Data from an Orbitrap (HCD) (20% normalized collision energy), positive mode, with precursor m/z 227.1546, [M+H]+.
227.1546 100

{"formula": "C15H18N2"}
